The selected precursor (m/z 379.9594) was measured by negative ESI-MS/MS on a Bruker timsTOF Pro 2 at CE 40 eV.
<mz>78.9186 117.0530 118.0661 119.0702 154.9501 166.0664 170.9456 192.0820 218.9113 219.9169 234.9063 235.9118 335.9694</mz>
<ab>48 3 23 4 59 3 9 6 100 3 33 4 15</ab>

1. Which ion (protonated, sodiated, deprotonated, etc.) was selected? [M-H]-
2. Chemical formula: C15H12BrNO4S
3. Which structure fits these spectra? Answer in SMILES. O=C(O)c1cccc2c1N(S(=O)(=O)c1ccc(Br)cc1)CC2
4. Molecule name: 1-(4-bromobenzenesulfonyl)-2,3-dihydro-1H-indole-7-carboxylic acid
